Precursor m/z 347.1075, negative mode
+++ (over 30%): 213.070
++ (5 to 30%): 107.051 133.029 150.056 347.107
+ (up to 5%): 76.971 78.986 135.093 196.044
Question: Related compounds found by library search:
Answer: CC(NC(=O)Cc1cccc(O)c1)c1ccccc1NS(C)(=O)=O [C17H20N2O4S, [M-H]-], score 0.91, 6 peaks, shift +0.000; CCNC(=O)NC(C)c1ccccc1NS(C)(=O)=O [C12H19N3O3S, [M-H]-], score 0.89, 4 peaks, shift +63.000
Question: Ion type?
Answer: [M-H]-
Question: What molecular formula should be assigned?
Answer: C17H20N2O4S
Question: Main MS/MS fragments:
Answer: 213.070 C9H13N2O2S-, 133.029 C8H5O2-, 107.051 C7H7O-
Question: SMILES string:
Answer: CC(NC(=O)Cc1ccccc1O)c1ccccc1NS(C)(=O)=O
Question: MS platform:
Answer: Bruker timsTOF Pro 2
Question: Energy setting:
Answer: 20/40/60 eV combined
Question: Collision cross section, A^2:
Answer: 177.8
